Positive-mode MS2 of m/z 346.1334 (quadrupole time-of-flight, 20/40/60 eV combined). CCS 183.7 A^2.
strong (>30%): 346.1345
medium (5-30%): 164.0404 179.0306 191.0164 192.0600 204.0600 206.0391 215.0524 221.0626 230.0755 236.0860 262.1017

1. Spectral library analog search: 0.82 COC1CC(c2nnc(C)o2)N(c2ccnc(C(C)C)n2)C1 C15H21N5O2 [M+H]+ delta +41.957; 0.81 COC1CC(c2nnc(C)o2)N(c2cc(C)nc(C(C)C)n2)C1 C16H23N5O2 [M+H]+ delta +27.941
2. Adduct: [M+H]+
3. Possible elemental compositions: C16H19N5O2S (+0.5 ppm), C15H24ClN3O2S (-4.8 ppm), C14H18F3N5S (+7.6 ppm); 65 CHNOPSFCl formulas within 10 ppm
4. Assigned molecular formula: C16H19N5O2S
5. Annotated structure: CCc1cc2c(N3CC(OC)CC3c3nnc(C)o3)ncnc2s1
